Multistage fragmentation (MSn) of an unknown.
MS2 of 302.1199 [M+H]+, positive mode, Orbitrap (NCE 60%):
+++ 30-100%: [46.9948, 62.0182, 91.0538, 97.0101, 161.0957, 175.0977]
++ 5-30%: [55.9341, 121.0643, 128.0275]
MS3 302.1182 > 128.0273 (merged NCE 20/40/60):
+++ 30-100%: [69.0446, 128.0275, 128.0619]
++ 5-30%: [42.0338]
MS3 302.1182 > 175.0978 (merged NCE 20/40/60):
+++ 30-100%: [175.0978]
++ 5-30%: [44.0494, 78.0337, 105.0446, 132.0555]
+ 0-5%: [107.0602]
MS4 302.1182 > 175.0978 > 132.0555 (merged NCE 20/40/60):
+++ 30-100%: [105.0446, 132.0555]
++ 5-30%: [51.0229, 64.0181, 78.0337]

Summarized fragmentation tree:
C17H20NO2S+ -(C6H7OS)-> C11H13NO+
Q: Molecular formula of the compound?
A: C17H19NO2S
Q: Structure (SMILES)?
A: s1cccc1CC(=O)N1CCC(c2ccc(OC)cc2)C1
